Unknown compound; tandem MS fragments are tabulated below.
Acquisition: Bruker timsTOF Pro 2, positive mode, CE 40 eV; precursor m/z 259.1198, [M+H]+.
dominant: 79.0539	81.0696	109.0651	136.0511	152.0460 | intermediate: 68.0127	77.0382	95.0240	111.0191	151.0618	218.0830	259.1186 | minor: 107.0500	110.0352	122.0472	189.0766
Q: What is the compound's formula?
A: C13H14N4O2
Q: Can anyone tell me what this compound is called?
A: 4-(5-{bicyclo[3.1.0]hexan-6-yl}-1,2,4-oxadiazol-3-yl)-6-methoxypyrimidine
Q: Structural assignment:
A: C1(c2nc(-c3cc(OC)ncn3)no2)C2CCCC21
